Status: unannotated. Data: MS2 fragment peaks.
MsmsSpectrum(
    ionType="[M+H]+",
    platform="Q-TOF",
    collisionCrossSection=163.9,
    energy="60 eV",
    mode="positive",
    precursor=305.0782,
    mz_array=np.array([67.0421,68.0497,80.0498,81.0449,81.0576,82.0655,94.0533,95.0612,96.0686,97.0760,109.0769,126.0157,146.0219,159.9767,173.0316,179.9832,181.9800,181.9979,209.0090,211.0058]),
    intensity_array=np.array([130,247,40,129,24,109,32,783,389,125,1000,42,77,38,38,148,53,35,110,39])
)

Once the [M+H]+ adduct is accounted for, M = 305.0782 - 1.0073 = 304.0709 Da.
Of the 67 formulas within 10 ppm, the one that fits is C12H12ClF3N4 (+2.2 ppm, RDBE 7).
Product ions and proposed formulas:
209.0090 C7H5ClF3N2+, loss of C5H8N2
179.9832 C6H2ClF3N+, loss of C6H11N3
146.0219 C6H3F3N+, loss of C6H10ClN3
126.0157 C6H2F2N+, loss of C6H11ClFN3
109.0769 C6H9N2+, loss of C6H4ClF3N2
97.0760 C5H9N2+, loss of C7H4ClF3N2
96.0686 C5H8N2+, loss of C7H5ClF3N2
95.0612 C5H7N2+, loss of C7H6ClF3N2
81.0449 C4H5N2+, loss of C8H8ClF3N2
Fragmentation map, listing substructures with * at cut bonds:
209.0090 *CNc1ncc(C(F)(F)F)cc1Cl
179.9832 *c1ncc(C(F)(F)F)cc1Cl
146.0219 *c1cc(C(F)(F)F)cnc1*
109.0769 *CCc1cncn1C
The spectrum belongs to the C12H12ClF3N4 compound Cn1cncc1CCNc1ncc(C(F)(F)F)cc1Cl.
